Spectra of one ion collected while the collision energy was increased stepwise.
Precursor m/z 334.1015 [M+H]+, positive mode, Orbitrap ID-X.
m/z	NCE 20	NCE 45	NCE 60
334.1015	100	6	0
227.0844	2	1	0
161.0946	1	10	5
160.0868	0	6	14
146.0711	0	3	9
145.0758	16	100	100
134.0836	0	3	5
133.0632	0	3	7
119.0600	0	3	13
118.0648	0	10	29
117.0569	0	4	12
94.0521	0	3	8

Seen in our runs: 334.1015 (C16H17FN3O2S+) tops the low-energy scan, 145.0758 (C9H9N2+) tops the high-energy scan.
Best-fit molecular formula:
C16H16FN3O2S
Structure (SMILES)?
Cc1cc(S(=O)(=O)N2C3CCC2c2cncnc2C3)ccc1F
